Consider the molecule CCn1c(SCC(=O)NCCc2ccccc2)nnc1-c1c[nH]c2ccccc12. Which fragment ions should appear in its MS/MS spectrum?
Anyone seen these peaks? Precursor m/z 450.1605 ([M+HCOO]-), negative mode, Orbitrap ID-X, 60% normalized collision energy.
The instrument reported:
57.975 80 CNS-
141.045 681
174.078 50
211.099 43 C12H11N4-
214.032 91 C10H6N4S-
227.039 32 C11H7N4S-
241.056 46 C12H9N4S-
242.063 999
